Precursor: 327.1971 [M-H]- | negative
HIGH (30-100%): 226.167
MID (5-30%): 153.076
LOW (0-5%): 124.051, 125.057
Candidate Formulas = C14H28N6OS (-0.5 ppm), C13H30ClFN4O2 (+0.7 ppm), C16H31F3OS (-1.2 ppm), C9H23F3N10 (-4.7 ppm), C14H25FN6O2 (+6.3 ppm); 22 CHNOPSFCl formulas within 10 ppm
Formula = C14H28N6OS
Smiles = CC(C)c1nnc(NC(=O)N(CCN(C)C)CCN(C)C)s1
Instrument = Bruker timsTOF Pro 2
Collision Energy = 40 eV
Ccs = 191.8
